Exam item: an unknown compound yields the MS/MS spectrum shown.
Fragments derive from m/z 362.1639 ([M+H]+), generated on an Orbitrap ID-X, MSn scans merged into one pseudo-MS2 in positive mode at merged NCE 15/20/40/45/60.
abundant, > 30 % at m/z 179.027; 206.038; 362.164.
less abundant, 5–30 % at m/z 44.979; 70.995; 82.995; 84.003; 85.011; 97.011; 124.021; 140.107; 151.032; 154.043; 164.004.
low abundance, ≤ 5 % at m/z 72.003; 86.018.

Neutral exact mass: 361.1572. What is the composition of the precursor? C17H24N5O2S+. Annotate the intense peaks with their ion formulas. 206.038 C9H8N3OS+, 140.107 C8H14NO+, 97.011 C5H5S+, 82.995 C4H3S+. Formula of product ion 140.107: C8H14NO+. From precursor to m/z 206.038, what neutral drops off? C8H16N2O. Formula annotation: C17H23N5O2S. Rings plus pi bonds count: 9. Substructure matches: amide; tertiary amine; piperidine; morpholine; pyrazole; thiazole. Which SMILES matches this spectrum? CCc1csc(-n2cc(C(=O)N3CCC4OCCN(C)C4C3)cn2)n1.
